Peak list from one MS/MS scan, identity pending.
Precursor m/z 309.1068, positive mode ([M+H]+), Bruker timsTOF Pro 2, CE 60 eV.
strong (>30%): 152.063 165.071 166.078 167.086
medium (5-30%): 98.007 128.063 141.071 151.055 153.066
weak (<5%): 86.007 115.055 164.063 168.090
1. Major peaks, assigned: 167.086 C13H11+; 165.071 C13H9+; 98.007 C4H4NS+
2. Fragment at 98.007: C4H4NS+
3. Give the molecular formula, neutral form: C18H16N2OS
4. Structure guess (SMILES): O=C(NCc1nccs1)C(c1ccccc1)c1ccccc1
5. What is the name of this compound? 2,2-diphenyl-N-[(1,3-thiazol-2-yl)methyl]acetamide
